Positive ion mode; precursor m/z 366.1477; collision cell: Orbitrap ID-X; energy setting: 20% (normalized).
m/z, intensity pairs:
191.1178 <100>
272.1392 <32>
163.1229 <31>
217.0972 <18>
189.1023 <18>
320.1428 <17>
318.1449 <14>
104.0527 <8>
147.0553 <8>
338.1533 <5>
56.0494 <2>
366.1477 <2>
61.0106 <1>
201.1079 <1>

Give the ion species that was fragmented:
[M+H]+
Uncharged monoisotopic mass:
365.1409
Which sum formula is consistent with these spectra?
C17H23N3O4S
MS2 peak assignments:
320.1428 C16H22N3O2S+; 318.1449 C16H20N3O4+; 272.1392 C15H18N3O2+; 217.0972 C12H13N2O2+; 191.1178 C11H15N2O+; 189.1023 C11H13N2O+; 163.1229 C10H15N2+; 104.0527 C4H10NS+
Predicted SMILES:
CSCCC(NC(=O)N1c2ccccc2NC(=O)C1C(C)C)C(=O)O
